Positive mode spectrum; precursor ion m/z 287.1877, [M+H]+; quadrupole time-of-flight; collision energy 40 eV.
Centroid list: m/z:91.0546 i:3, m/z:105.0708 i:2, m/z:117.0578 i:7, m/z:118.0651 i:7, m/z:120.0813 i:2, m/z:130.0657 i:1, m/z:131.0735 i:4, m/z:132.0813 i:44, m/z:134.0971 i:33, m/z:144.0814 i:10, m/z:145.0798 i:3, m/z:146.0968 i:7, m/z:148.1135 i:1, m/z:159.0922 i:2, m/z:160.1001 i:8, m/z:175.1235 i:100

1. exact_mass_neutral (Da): 286.1794
2. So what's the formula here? C16H22N4O
3. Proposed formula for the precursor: C16H23N4O+
4. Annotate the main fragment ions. 175.1235 C11H15N2+; 160.1001 C10H12N2+; 144.0814 C10H10N+; 134.0971 C9H12N+; 132.0813 C9H10N+
5. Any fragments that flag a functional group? 91.0546 = benzyl/tropylium
6. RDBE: 8
7. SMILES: CC(C)c1nnc(CN2CCN(C)c3ccccc3C2)o1
